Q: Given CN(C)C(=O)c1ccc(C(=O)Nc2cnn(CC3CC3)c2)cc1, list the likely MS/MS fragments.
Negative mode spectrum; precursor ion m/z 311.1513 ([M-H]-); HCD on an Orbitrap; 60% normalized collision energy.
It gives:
LARGE, > 30 %: 108.020 [C4H2N3O-]. MEDIUM, 5–30 %: 41.998 [CNO-],107.012 [C4HN3O-],121.029,148.076 [C9H10NO-]. SMALL, ≤ 5 %: 256.096 [C13H12N4O2-].
